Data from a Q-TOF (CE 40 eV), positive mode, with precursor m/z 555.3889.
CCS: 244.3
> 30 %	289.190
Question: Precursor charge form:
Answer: [2M+Na]+
Question: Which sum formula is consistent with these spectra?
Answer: C15H26N2O2
Question: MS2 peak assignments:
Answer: 289.190 C15H26N2NaO2+
Question: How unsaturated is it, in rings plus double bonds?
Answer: 4
